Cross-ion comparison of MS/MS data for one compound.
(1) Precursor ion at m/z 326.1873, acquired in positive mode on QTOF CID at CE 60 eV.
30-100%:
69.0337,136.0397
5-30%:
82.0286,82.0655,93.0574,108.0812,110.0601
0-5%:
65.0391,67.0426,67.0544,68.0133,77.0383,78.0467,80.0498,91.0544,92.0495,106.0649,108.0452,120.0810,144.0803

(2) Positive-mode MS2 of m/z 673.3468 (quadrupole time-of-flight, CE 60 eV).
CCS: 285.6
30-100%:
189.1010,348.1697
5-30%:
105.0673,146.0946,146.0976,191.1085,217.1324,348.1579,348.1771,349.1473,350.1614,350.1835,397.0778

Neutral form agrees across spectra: 325.1800 from 326.1873 as [M+H]+, 325.1788 from 673.3468 as [2M+Na]+.
FORMULA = C19H23N3O2
FRAGMENTS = from the [M+H]+ precursor, 136.0397 C7H6NO2+, 110.0601 C6H8NO+, 108.0812 C7H10N+, 93.0574 C6H7N+, 69.0337 C4H5O+
SMILES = CN(c1ccccc1)C1CCN(C(=O)c2cc(C3CC3)on2)CC1
